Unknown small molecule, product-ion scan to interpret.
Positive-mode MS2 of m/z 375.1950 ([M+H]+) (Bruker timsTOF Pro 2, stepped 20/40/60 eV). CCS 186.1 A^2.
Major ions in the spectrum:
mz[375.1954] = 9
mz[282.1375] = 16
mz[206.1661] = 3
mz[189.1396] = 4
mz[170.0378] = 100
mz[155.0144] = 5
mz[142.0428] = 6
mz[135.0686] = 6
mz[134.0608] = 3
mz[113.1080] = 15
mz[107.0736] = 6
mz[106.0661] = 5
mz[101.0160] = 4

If [M+H]+ is correct, the neutral compound is 375.1950 - 1.0073 = 374.1877 Da.
Of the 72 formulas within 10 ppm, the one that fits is C20H27ClN4O (+1.0 ppm, RDBE 9).
Sub-formulas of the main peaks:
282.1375 C14H21ClN3O+, loss of C6H7N
170.0378 C8H9ClNO+, loss of C12H19N3
142.0428 C7H9ClN+, loss of C13H19N3O
113.1080 C6H13N2+, loss of C14H15ClN2O
107.0736 C7H9N+, loss of C13H19ClN3O
Putative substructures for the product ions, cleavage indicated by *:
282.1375 *CN1CCC(NC(C)c2cnc(OC)c(Cl)c2)CC1
170.0378 *C(C)c1cnc(OC)c(Cl)c1
142.0428 *c1ncc(C(*)C)cc1Cl
113.1080 *CN1CCC(N*)CC1
The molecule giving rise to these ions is COc1ncc(C(C)NC2CCN(CCc3ccncc3)CC2)cc1Cl (C20H27ClN4O).
